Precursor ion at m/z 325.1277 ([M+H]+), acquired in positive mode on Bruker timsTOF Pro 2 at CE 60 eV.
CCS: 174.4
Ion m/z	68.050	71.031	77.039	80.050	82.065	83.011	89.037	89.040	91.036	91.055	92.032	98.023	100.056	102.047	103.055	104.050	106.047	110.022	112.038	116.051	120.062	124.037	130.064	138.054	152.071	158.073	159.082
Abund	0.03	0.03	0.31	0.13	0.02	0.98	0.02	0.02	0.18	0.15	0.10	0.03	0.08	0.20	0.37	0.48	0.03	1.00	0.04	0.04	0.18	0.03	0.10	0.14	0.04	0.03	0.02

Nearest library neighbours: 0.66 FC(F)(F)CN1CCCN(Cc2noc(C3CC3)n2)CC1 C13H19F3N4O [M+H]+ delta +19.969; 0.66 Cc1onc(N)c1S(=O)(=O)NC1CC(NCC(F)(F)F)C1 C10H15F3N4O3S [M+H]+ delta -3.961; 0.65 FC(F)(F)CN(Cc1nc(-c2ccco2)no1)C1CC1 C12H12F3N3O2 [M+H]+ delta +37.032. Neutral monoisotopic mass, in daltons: 324.1198. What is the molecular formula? C15H15F3N4O. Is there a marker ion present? 77.039 = phenyl. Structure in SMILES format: c1cccc(-c2cn(CC(=O)N(CC(F)(F)F)C3CC3)nn2)c1.
